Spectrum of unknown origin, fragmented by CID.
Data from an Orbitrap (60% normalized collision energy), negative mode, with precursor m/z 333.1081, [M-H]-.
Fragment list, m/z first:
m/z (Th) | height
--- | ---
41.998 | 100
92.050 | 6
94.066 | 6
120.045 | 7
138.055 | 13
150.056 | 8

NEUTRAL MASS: 334.1165
FORMULA: C16H18N2O6
CLASS: Amino acids, peptides, and analogues
GROUPS: carboxylic acid, amide, methoxy, primary amine, benzene ring
SMILES: COc1cccc(C(=O)NC2CC(N)(C(=O)O)C3C(C(=O)O)C23)c1
NAME: (1S,2S,4S,5R,6S)-2-amino-4-((3-methoxybenzene-1-carbonyl)amino)bicyclo(3.1.0)hexane-2,6-dicarboxylic acid
